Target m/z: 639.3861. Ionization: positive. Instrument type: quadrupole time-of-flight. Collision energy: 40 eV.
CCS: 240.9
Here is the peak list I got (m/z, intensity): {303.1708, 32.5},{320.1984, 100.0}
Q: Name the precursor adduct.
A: [2M+H]+
Q: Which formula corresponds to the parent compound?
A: C17H25N3O3
Q: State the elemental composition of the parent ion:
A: C34H51N6O6+
Q: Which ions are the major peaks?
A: 320.1984 C17H26N3O3+, 303.1708 C17H23N2O3+
Q: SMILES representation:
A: CCCNC(=O)c1cccc(C(=O)N2CCCOC(CN)C2)c1
